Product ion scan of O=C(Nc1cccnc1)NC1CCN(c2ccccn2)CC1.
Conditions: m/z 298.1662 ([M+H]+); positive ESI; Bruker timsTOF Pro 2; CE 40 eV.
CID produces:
mz,intensity,formula
93.046,165,C5H5N2+
107.061,832,C6H7N2+
112.112,23,
121.040,999,C6H5N2O+
132.081,152,C9H10N+
133.075,37,C8H9N2+
146.085,205,C9H10N2+
153.009,23,
161.109,538,C10H13N2+
232.088,23,
Ion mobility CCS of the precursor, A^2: 241.7
